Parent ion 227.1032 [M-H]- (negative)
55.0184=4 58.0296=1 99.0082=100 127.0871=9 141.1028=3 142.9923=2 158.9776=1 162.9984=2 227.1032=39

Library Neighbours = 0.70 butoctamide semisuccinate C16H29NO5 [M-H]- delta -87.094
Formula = C10H16N2O4
Fragments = 141.1028 C7H13N2O-; 127.0871 C6H11N2O-; 99.0082 C4H3O3-; 55.0184 C3H3O-
Smiles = C(CC(=O)O)C(=O)N1CCN(C(C)=O)CC1
Instrument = Orbitrap ID-X
Collision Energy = NCE 20
